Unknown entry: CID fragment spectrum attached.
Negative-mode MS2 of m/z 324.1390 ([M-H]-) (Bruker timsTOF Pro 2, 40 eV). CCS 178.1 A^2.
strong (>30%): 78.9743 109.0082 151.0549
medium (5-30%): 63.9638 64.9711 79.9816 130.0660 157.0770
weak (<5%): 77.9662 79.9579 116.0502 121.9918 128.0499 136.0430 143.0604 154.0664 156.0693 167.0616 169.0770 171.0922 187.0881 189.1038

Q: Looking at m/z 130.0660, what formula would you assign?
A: C9H8N-
Q: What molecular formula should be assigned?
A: C15H23N3O3S
Q: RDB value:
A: 6
Q: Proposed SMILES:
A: CC(C)N(C)S(=O)(=O)NC(CO)Cc1c[nH]c2ccccc12
